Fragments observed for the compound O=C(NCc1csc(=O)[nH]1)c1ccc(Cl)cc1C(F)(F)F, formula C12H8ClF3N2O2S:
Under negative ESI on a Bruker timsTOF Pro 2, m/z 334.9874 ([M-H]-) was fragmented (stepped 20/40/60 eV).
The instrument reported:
Peak m/z,Abund,Ion
221.994,100,C8H4ClF3NO-
291.983,47,
334.988,38,C12H7ClF3N2O2S-
178.988,8,C7H3ClF3-
257.995,4,
99.986,2,C3H2NOS-
CCS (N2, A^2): 169.8
